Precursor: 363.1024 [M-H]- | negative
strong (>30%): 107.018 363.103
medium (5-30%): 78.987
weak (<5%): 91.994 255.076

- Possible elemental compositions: C17H20N2O5S (+1.1 ppm), C10H17F5N6OS (-2.2 ppm), C19H22Cl2N2O (-3.4 ppm), C14H18F6O4 (-3.4 ppm), C8H19F3N8OS2 (+5.9 ppm); 122 CHNOPSFCl formulas within 10 ppm
- Formula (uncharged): C17H20N2O5S
- Which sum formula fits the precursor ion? C17H19N2O5S-
- Substructure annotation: amide, sulfone, methoxy, benzene ring, pyridine
- Which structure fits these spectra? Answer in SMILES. COc1cc(C)ccc1Oc1ccc(NC(=O)C(C)S(C)(=O)=O)cn1
- Which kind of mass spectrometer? Bruker timsTOF Pro 2
- Energy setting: 20 eV
- CCS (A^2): 194.6
